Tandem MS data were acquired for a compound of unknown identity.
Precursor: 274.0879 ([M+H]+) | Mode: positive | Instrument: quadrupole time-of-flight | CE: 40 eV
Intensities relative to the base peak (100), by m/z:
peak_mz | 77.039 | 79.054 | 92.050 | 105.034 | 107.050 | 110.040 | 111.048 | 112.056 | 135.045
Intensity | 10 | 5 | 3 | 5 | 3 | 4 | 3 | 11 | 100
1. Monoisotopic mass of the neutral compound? 273.0801
2. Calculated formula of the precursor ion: C15H13FNO3+
3. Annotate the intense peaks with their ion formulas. 135.045 C8H7O2+, 112.056 C6H7FN+, 77.039 C6H5+
4. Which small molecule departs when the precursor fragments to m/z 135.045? C7H6FNO
5. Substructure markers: 135.045 = methylenedioxybenzyl or methoxybenzoyl, 107.050 = hydroxybenzyl, 77.039 = phenyl
6. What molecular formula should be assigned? C15H12FNO3
7. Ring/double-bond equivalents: 10
8. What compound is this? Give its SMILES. Fc1ccccc1NC(=O)Cc1ccc2c(c1)OCO2
